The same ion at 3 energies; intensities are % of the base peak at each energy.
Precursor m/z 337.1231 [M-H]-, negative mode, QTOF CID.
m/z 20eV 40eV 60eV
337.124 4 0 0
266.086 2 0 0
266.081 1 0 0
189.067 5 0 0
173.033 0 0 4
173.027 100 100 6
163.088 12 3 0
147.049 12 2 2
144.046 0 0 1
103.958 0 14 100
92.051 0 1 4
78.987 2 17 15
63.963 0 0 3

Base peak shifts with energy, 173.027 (C7H9O3S-) first, then 103.958 (C2O3S-) at the top of the ramp.
Fragments	173.027 C7H9O3S-; 163.088 C9H11N2O-; 147.049 C6H11O2S-; 103.958 C2O3S-; 78.987 CH3O2S-
Formula	C16H22N2O4S
Smiles	NC(=O)CCN(C(=O)CS(=O)(=O)C1CCCC1)c1ccccc1
